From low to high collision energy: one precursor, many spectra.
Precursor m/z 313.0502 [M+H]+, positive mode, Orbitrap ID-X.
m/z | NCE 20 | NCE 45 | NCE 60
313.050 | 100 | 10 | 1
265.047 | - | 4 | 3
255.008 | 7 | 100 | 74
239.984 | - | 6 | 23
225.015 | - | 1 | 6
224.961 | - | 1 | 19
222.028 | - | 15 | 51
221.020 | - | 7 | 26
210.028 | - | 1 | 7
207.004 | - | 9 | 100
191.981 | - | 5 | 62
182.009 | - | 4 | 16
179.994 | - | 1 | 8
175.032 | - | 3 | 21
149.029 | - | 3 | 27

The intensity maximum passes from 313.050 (C13H17N2OS3+) at low energy to 207.004 (C9H7N2S2+) at high energy.
{"fragments": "255.008 C10H11N2S3+, 239.984 C9H8N2S3+, 224.961 C8H5N2S3+, 222.028 C10H10N2S2+, 221.020 C10H9N2S2+, 207.004 C9H7N2S2+, 191.981 C8H4N2S2+", "formula": "C13H16N2OS3", "smiles": "CSc1nc(SC)c2c3c(sc2n1)COC(C)(C)C3"}
